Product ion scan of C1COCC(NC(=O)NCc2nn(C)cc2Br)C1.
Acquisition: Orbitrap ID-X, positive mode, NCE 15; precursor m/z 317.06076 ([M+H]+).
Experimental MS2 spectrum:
189.99762:100 172.97121:38 102.09130:29 317.06171:7
